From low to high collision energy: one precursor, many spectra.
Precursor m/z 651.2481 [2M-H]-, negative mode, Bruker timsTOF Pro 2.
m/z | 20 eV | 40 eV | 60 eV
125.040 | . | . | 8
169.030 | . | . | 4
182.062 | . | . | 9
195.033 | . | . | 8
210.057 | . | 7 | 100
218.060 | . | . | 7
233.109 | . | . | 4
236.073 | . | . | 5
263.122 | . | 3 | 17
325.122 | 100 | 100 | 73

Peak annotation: 210.057 C10H9FNO3-
Which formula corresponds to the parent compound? C15H19FN2O5
Identify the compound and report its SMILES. OC1CN(C(=O)c2ccc(OC)c(F)c2)CC1N(C)CC(=O)O
